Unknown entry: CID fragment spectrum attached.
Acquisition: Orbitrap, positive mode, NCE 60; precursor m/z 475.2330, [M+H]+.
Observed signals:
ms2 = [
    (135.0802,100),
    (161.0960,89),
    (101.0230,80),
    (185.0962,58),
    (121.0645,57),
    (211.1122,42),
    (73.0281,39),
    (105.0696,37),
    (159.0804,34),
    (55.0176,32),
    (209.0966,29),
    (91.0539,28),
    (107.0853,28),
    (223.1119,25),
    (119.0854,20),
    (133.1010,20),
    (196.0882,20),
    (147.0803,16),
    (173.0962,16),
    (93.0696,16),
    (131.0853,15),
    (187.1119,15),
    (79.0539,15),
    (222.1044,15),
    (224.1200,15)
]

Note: [M+H]+ assumed; M = 475.2330 - 1.0073 = 474.2257 Da.
My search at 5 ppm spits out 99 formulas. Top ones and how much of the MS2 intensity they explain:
C21H31N8O3P +0.1 ppm, 100%
C26H34O8 +0.7 ppm, 100%
C27H38O3S2 -1.1 ppm, 100%
C20H27FN10O3 +1.2 ppm, 100%
Tied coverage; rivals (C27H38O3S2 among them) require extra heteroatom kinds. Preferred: C26H34O8, +0.7 ppm, RDBE 10.
The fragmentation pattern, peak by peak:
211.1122 C15H15O+, loss of C11H20O7
185.0962 C13H13O+, loss of C13H22O7
161.0960 C11H13O+, loss of C15H22O7
159.0804 C11H11O+, loss of C15H24O7
135.0802 C9H11O+, loss of C17H24O7
121.0645 C8H9O+, loss of C18H26O7
105.0696 C8H9+, loss of C18H26O8
101.0230 C4H5O3+, loss of C22H30O5
73.0281 C3H5O2+, loss of C23H30O6
Structural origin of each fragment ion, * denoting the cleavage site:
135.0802 *C(C)C1=CC(=O)C=CC1(*)C
101.0230 *C(=O)CCC(=O)O
73.0281 *CCC(=O)O
Compound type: Lipids and lipid-like molecules > Steroids and steroid derivatives > Pregnane steroids
Solution: Methylprednisolone hemisuccinate (C26H34O8), SMILES CC1CC2C(C(O)CC3(C)C2CCC3(O)C(=O)COC(=O)CCC(=O)O)C2(C)C=CC(=O)C=C12.
